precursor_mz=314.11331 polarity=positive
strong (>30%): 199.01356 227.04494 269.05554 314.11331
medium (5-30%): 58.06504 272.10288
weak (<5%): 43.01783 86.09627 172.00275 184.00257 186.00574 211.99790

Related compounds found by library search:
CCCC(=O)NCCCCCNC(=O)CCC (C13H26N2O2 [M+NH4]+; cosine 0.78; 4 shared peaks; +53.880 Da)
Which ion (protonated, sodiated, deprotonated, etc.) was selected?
[M+H]+
Neutral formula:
C14H17F2N3OS
Peak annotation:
269.05554 C12H11F2N2OS+; 227.04494 C10H9F2N2S+; 199.01356 C8H5F2N2S+
Detected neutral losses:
C2H7N (dimethylamine or ethylamine) to 269.05554
Annotated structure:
CC(=O)N(CCCN(C)C)c1nc2c(F)cc(F)cc2s1
Instrument:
Orbitrap ID-X
Collision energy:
merged NCE 20/30/60
